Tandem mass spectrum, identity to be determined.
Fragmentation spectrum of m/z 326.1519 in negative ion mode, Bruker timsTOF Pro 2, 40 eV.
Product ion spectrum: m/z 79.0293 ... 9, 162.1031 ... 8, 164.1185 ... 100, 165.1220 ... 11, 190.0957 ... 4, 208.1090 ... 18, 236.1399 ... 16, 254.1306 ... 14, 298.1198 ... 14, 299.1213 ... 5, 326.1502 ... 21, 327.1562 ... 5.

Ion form [M-H]-; neutral M computed as 326.1519 + 1.0073 = 327.1592.
36 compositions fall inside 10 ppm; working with C15H22FN3O4 (-0.8 ppm; RDBE 6).
Fragment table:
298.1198 C13H17FN3O4-, loss of ethylene (C2H4)
254.1306 C12H17FN3O2-, loss of C3H4O2
236.1399 C12H18N3O2-, loss of C3H3FO2
208.1090 C10H14N3O2-, loss of C5H7FO2
164.1185 C9H14N3-, loss of C6H7FO4
162.1031 C9H12N3-, loss of C6H9FO4
79.0293 C4H3N2-, loss of C11H18FNO4
Cleavage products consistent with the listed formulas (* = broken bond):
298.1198 *OC(=O)c1[nH]c(C2CCN(C(=O)OCCF)CC2)nc1C
254.1306 *c1[nH]c(C2CCN(C(=O)OCCF)CC2)nc1C
236.1399 *N1CCC(c2nc(C)c(C(=O)OCC)[nH]2)CC1
164.1185 *c1[nH]c(C2CCN(*)CC2)nc1C
It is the C15H22FN3O4 compound drawn as CCOC(=O)c1[nH]c(C2CCN(C(=O)OCCF)CC2)nc1C.
